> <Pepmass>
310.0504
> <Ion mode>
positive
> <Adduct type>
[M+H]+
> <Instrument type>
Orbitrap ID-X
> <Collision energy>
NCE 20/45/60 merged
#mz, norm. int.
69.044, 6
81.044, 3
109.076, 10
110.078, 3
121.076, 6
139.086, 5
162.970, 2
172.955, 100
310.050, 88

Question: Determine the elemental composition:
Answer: C14H13Cl2N3O
Question: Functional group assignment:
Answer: amide, benzene ring, imidazole, aryl chloride
Question: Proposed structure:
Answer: O=C(c1ccc(Cl)cc1Cl)N1CC(Cn2ccnc2)C1
